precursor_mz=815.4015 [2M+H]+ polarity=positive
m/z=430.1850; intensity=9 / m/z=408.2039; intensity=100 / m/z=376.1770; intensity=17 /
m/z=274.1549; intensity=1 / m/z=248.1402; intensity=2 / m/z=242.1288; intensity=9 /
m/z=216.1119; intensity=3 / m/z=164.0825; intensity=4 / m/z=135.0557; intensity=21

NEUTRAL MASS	407.1957
FORMULA	C22H25N5O3
RDBE	13
SMILES	COC1(c2nc(Cc3ccccc3)no2)CCN(C(=O)c2n[nH]c3c2CCC3)CC1
INSTRUMENT	Bruker timsTOF Pro 2
COLLISION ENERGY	20/40/60 eV combined
CCS	283.5
